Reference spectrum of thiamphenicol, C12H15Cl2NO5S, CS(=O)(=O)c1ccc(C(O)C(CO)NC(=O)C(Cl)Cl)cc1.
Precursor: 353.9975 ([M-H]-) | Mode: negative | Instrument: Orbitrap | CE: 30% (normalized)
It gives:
41.9981 18, 63.9619 3, 78.9854 17, 82.9455 3, 84.0085 4, 86.0242 5,
119.0496 22, 126.9354 5, 145.0651 14, 168.9955 3, 181.0321 8, 183.0113 9,
184.0191 4, 185.0269 100, 209.0270 15, 212.0378 11, 227.0375 6, 240.0326 10,
282.0430 3, 290.0250 4
